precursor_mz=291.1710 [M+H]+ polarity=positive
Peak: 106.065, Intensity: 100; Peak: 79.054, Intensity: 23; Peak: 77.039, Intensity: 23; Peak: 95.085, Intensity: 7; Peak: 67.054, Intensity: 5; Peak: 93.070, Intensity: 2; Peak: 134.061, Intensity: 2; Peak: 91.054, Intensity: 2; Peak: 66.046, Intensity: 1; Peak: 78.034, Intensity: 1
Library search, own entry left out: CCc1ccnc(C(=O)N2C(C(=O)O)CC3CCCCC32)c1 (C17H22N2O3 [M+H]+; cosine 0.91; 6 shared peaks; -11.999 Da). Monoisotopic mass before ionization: 290.1630. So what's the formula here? C16H22N2O3. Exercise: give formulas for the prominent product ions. 106.065 C7H8N+; 79.054 C6H7+; 77.039 C6H5+. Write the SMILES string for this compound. CCc1ccnc(C(=O)NCC2(C(=O)O)CCCCC2)c1. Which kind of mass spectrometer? Bruker timsTOF Pro 2. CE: 60 eV. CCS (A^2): 173.1.
